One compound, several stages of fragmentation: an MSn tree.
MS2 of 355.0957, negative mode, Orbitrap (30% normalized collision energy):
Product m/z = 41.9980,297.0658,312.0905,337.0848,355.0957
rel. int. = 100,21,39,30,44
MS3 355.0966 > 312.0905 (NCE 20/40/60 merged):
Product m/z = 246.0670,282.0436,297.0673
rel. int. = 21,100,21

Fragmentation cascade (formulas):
C18H16ClN4O2- -(CHNO)-> C17H15ClN3O-
1. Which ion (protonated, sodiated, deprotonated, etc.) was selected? [M-H]-
2. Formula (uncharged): C18H17ClN4O2
3. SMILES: COc1cc2c(NC(C)c3ccccn3)c(C(N)=O)cnc2cc1Cl
4. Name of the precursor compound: (R)-7-chloro-6-methoxy-4-((1-(pyridin-2-yl)ethyl)amino)quinoline-3-carboxamide
